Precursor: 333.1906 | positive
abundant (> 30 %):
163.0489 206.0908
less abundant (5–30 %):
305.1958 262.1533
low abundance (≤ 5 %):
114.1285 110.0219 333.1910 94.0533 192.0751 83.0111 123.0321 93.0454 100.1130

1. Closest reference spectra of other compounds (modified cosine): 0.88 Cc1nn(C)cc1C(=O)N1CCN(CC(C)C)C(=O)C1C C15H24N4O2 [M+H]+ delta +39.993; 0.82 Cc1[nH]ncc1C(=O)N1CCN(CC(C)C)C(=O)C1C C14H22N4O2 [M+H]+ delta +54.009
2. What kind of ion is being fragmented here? [M+H]+
3. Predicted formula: C15H23F3N4O
4. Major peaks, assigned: 305.1958 C14H24F3N4+, 262.1533 C12H19F3N3+, 206.0908 C8H11F3N3+, 163.0489 C6H6F3N2+, 114.1285 C7H16N+
5. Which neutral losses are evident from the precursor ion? CO (carbon monoxide) to 305.1958
6. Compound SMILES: CC(C)CC1C(=O)NCCCN1Cc1ccn(CC(F)(F)F)n1
7. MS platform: Bruker timsTOF Pro 2
8. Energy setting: stepped 20/40/60 eV
9. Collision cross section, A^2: 174.2
